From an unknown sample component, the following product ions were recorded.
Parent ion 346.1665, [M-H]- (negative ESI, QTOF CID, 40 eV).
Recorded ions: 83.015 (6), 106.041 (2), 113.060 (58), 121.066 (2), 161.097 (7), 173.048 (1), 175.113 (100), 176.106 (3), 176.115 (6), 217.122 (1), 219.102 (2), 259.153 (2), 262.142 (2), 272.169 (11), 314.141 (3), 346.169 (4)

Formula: C19H25NO5
Smiles: COc1cccc(C2(C(=O)N3CCOC(CC(=O)O)C3)CCCC2)c1
Name: 2-{4-[1-(3-methoxyphenyl)cyclopentanecarbonyl]morpholin-2-yl}acetic acid
